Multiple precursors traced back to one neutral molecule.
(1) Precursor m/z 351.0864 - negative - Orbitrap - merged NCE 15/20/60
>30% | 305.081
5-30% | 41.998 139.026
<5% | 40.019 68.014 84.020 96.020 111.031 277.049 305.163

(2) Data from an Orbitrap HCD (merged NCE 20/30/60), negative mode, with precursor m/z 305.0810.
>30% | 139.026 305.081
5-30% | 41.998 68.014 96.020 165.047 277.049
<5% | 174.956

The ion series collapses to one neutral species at 306.0882 from 351.0864 as [M+HCOO]-; 306.0883 from 305.0810 as [M-H]-.
Elemental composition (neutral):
C14H15ClN4O2
Give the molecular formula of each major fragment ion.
from the [M-H]- precursor, 277.049 C12H10ClN4O2-; 165.047 C10H10Cl-; 139.026 C4H3N4O2-; 96.020 C3H2N3O-; 41.998 CNO-
SMILES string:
c1(=O)[nH]nc(CNC(=O)C2(c3cccc(Cl)c3)CCC2)[nH]1
